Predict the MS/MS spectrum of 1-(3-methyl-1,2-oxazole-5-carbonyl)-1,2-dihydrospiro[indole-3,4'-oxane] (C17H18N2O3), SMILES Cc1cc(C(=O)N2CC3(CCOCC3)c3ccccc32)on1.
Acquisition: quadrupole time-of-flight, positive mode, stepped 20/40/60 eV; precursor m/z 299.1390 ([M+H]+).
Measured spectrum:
MZ & norm. int. % & annotation \\
82.0289 & 29 & C4H4NO+ \\
110.0243 & 23 & C5H4NO2+ \\
130.0658 & 9 & C9H8N+ \\
143.0738 & 6 & C10H9N+ \\
144.0814 & 15 & C10H10N+ \\
156.0812 & 5 & C11H10N+ \\
253.0973 & 12 & C15H13N2O2+ \\
299.1389 & 100 & C17H19N2O3+ \\
CCS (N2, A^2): 169.1
